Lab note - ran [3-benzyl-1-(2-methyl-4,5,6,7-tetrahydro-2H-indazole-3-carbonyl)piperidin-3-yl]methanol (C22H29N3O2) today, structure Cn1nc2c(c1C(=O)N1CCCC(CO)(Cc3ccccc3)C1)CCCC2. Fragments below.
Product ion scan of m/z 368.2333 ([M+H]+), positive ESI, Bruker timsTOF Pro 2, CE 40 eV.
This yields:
368.2346 22
260.1769 4
232.1340 4
163.0873 100
143.0861 5
137.1082 4
129.0709 11
91.0554 10
CCS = 183.9
